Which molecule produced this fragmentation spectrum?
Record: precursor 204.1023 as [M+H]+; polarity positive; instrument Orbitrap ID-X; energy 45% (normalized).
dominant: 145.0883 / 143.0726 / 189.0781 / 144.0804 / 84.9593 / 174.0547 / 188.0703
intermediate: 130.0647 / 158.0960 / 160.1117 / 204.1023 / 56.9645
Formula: C12H13NO2
Smiles: CCc1cccc2c(CC(=O)O)c[nH]c12
